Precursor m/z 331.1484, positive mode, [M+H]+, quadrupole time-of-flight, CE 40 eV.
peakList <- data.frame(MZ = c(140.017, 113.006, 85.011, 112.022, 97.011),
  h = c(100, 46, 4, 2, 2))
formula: C18H22N2O2S
smiles: CC1(C)COC(c2ccccc2)CN1Cc1cc(C(N)=O)cs1
